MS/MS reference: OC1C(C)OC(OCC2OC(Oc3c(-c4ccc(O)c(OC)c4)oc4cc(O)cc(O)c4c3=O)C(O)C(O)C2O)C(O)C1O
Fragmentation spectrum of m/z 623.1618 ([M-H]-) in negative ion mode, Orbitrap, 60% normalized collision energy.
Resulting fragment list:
major, over 30%: m/z 271.0238, 299.0187, 300.0265, 315.0500
moderate, 5 to 30%: m/z 243.0289, 255.0289, 285.0396, 314.0424
